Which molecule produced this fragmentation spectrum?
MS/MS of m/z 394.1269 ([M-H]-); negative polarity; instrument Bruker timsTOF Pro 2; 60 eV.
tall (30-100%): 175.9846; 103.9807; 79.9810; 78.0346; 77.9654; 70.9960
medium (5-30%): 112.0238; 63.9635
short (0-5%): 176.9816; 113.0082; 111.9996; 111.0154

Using [M-H]-, the arithmetic 394.1269 + 1.0073 gives 395.1342 Da for M.
Mass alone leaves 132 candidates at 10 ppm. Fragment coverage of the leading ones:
C18H25N3O3S2 +1.1 ppm, 100%
C15H26FN3O4S2 -1.8 ppm, 100%
C13H20F3N7O2S -2.4 ppm, 100%
C16H30NO4PS2 -3.1 ppm, 100%
Equal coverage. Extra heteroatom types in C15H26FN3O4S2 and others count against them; C18H25N3O3S2 stands (+1.1 ppm, RDBE 8).
Reading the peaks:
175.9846 C5H6NO2S2-, loss of C13H18N2O
112.0238 C5H6NS-, loss of C13H18N2O3S
79.9810 H2NO2S-, loss of C18H22N2OS
77.9654 NO2S-, loss of C18H24N2OS
63.9635 O2S-, loss of C18H24N3OS
Which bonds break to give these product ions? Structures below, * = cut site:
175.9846 *c1sc(S(N)(=O)=O)cc1C
79.9810 *S(N)(=O)=O
77.9654 *S(N)(=O)=O
The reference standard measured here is N-[2-(dimethylamino)-2-(4-ethylphenyl)ethyl]-3-methyl-5-sulfamoylthiophene-2-carboxamide, C18H25N3O3S2, CCc1ccc(C(CNC(=O)c2sc(S(N)(=O)=O)cc2C)N(C)C)cc1.
